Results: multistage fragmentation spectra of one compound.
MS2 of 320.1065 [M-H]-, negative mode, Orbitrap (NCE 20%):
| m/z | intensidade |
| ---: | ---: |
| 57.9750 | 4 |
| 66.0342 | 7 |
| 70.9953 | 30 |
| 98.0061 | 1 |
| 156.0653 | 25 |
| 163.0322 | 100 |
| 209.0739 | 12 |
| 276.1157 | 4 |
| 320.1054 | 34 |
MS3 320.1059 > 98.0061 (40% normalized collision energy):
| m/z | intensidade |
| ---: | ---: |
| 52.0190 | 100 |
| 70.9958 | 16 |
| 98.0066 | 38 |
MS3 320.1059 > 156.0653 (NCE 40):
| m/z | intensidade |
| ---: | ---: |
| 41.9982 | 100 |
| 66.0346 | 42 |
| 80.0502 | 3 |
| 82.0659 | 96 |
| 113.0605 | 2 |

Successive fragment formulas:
C15H18N3O3S- -(C11H14N2O3)-> C4H4NS-
1. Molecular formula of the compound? C15H19N3O3S
2. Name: EiM08-09945
3. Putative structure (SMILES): Cc1nc(-n2cccc2)sc1C(=O)NC(CC(C)C)C(=O)O
